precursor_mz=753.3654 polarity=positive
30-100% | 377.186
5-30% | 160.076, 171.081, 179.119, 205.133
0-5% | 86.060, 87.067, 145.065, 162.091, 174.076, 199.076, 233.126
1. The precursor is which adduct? [2M+H]+
2. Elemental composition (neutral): C23H24N2O3
3. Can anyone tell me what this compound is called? N-{4-[(dimethylcarbamoyl)methyl]phenyl}-2-(naphthalen-1-yloxy)propanamide
4. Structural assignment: CC(Oc1cccc2ccccc12)C(=O)Nc1ccc(CC(=O)N(C)C)cc1
5. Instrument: Bruker timsTOF Pro 2
6. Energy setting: stepped 20/40/60 eV
7. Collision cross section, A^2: 267.0
